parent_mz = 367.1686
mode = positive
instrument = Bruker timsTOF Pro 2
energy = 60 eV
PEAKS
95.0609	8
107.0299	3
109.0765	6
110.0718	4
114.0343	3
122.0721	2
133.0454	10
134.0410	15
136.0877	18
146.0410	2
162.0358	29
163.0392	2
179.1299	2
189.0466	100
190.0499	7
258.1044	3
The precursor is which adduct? [M+H]+. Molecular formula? C19H19FN6O. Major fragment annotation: 258.1044 C14H13FN3O+; 189.0466 C10H6FN2O+; 110.0718 C5H8N3+; 95.0609 C5H7N2+. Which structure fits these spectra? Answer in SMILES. Cc1nccc(N2CCN(C(=O)c3c[nH]nc3-c3ccccc3F)CC2)n1. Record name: 4-{4-[3-(2-fluorophenyl)-1H-pyrazole-4-carbonyl]piperazin-1-yl}-2-methylpyrimidine.
